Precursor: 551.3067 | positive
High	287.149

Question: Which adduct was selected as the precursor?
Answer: [2M+Na]+
Question: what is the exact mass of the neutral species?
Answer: 264.1586
Question: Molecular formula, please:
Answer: C13H20N4O2
Question: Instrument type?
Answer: Bruker timsTOF Pro 2
Question: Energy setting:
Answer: 20 eV
Question: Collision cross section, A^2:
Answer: 237.7
